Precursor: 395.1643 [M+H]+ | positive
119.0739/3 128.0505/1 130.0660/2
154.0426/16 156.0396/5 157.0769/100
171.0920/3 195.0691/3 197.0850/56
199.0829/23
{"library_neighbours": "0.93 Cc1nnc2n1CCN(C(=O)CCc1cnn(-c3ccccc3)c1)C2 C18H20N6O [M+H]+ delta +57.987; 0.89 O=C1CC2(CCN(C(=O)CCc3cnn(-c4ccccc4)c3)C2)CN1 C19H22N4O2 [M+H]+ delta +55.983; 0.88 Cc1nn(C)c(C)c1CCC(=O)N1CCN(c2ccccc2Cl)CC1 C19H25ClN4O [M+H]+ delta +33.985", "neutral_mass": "394.1560", "formula": "C22H23ClN4O", "groups": "amide, aniline nitrogen, benzene ring, piperazine, pyrazole, aryl chloride", "smiles": "O=C(CCc1cnn(-c2ccccc2)c1)N1CCN(c2cccc(Cl)c2)CC1", "name": "1-[4-(3-chlorophenyl)piperazin-1-yl]-3-(1-phenyl-1H-pyrazol-4-yl)propan-1-one", "instrument": "Bruker timsTOF Pro 2", "collision_energy": "40 eV", "ccs": "187.4"}
